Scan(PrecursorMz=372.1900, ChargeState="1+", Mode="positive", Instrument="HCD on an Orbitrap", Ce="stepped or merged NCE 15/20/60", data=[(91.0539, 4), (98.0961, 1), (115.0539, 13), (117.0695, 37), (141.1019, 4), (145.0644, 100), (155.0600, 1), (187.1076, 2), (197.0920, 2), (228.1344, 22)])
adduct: [M+H]+
formula: C20H25N3O4
smiles: CCC1(CC)NC(=O)N(CC(=O)N(C)C(C)c2cc3ccccc3o2)C1=O
